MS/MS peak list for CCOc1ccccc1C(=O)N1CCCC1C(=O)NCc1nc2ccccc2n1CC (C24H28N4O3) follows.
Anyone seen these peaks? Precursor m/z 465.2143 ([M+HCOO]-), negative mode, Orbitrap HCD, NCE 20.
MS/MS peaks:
strong (>30%): 44.998 419.209 [C24H27N4O3-]
medium (5-30%): 172.076 [C11H10NO-] 373.166 [C22H21N4O2-] 419.051
